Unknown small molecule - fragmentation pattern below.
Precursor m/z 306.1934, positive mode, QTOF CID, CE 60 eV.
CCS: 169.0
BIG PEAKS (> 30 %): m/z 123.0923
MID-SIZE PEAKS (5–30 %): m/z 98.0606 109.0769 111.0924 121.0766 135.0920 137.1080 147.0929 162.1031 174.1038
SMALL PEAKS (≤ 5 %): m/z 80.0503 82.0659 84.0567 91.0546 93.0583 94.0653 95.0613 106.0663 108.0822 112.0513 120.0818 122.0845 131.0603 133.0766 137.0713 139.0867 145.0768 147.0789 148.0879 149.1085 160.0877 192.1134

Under [M+H]+, neutral M equals 306.1934 - 1.0073 = 305.1861 Da.
Got 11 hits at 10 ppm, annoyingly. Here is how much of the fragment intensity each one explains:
C12H24FN5O3 -0.6 ppm, 69%
C13H28N3O3P -2.3 ppm, 68%
C15H23N5O2 +3.1 ppm, 100%
C12H27N5O2S -7.9 ppm, 68%
C10H21F2N9 -8.8 ppm, 78%
m/z 112.0513: C4H6N3O+ (C15H23N5O2); unassigned (C10H21F2N9).
Since C15H23N5O2 explains more fragment intensity than any rival, it was chosen (+3.1 ppm, RDBE 7).
Product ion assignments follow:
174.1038 C10H12N3+, loss of C5H12N2O2
162.1031 C9H12N3+, loss of C6H12N2O2
147.0929 C9H11N2+, loss of C6H13N3O2
137.1080 C8H13N2+, loss of C7H11N3O2
123.0923 C7H11N2+, loss of C8H13N3O2
111.0924 C6H11N2+, loss of C9H13N3O2
109.0769 C6H9N2+, loss of C9H15N3O2
Answer: (2R,3S)-N-[(5-ethyl-1,2,4-oxadiazol-3-yl)methyl]-2-(1,3,5-trimethyl-1H-pyrazol-4-yl)oxolan-3-amine; C15H23N5O2; CCc1nc(CNC2CCOC2c2c(C)nn(C)c2C)no1
Alternative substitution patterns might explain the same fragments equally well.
